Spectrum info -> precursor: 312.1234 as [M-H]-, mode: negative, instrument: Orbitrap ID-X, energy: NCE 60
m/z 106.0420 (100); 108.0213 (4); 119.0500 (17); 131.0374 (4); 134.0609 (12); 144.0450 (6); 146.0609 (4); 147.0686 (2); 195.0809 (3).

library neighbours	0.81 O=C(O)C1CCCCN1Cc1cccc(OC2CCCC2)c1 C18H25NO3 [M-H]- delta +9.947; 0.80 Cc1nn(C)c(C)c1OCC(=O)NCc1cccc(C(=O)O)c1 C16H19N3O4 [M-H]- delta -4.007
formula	C18H19NO4
class	Organic acids and derivatives > Carboxylic acids and derivatives > Amino acids, peptides, and analogues
smiles	COc1ccccc1CC(C(=O)O)N(C)C(=O)c1ccccc1
